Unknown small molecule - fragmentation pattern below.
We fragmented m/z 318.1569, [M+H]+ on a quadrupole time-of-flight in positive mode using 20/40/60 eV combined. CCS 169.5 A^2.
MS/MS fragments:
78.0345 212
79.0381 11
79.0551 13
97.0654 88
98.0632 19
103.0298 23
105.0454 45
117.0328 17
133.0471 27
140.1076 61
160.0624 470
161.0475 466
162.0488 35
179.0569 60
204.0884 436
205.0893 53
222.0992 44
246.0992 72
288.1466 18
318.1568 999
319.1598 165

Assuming [M+H]+, what neutral mass results? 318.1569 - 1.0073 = 317.1496 Da.
Tolerance 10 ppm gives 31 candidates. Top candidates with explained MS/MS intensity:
C13H24N3O4P -2.6 ppm, 85%
C15H19N5O3 +2.6 ppm, 87%
C11H23F3N3O2P +5.1 ppm, 77%
C15H19F4N3 -5.9 ppm, 81%
C14H23NO7 +6.8 ppm, 64%
Coverage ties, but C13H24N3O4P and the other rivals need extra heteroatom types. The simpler C15H19N5O3 is right (+2.6 ppm; RDBE 9).
Main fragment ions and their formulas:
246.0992 C11H12N5O2+, loss of C4H8O
204.0884 C9H10N5O+, loss of C6H10O2
161.0475 C7H5N4O+, loss of C8H15NO2
160.0624 C7H6N5+, loss of C8H14O3
140.1076 C8H14NO+, loss of C7H6N4O2
97.0654 C6H9O+, loss of C9H11N5O2
78.0345 C5H4N+, loss of C10H16N4O3
The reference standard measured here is 4-{3-methyl-3H-[1,2,3]triazolo[4,5-b]pyridine-7-carbonyl}-3-(oxolan-2-yl)morpholine, C15H19N5O3, Cn1nnc2c(C(=O)N3CCOCC3C3CCCO3)ccnc21.
